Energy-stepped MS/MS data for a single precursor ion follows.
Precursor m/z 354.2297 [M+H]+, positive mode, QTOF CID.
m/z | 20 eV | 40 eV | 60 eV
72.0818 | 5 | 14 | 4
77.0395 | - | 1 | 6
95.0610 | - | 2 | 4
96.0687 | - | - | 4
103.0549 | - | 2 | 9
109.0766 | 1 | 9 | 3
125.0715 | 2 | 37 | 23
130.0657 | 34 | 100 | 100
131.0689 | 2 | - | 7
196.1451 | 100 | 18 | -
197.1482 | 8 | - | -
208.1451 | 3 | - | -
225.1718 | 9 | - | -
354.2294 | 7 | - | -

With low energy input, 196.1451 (C10H18N3O+) is the prominent product ion; with high energy input, 130.0657 (C9H8N+) is.
What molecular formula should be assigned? C20H27N5O. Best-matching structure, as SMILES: CCN1CCOC(CNCc2cccc3cc[nH]c23)C1c1cnn(C)c1.
